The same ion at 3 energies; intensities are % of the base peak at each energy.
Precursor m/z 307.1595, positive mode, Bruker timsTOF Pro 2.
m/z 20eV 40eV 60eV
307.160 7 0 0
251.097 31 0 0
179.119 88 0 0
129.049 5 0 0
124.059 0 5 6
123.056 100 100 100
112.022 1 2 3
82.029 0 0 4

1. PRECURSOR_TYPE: [M+H]+
2. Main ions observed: 251.097 C11H15N4OS+, 179.119 C10H15N2O+, 123.056 C6H7N2O+
3. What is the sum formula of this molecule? C15H22N4OS
4. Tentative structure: Cc1csc(CNC(=O)c2c(C)nn(C(C)(C)C)c2C)n1
